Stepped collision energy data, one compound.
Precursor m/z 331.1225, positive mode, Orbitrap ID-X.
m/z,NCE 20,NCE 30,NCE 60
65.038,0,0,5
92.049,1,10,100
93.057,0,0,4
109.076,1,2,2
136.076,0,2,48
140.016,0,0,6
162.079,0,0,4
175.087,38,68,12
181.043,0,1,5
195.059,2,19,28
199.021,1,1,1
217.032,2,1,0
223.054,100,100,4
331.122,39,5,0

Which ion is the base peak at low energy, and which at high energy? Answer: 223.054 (C10H11N2O2S+) and 92.049 (C6H6N+), respectively.
{"adduct": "[M+H]+", "fragments": "223.054 C10H11N2O2S+, 195.059 C9H11N2OS+, 175.087 C10H11N2O+, 92.049 C6H6N+", "formula": "C16H18N4O2S", "smiles": "CCc1cc(=O)n2c(n1)SCC2CC(=O)NCc1ccncc1"}
